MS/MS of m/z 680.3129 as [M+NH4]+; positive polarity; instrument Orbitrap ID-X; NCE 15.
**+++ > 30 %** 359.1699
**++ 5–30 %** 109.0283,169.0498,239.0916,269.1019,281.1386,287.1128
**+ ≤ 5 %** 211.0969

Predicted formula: C30H46O16
Contained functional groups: ester; alcohol; glycoside
Tentative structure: CC(=O)OC1C(COC(=O)C(C)C)OC(COC(=O)CC(C)C)(OC2OC(COC(C)=O)C(O)C(O)C2OC(=O)C(C)=CC)C1O
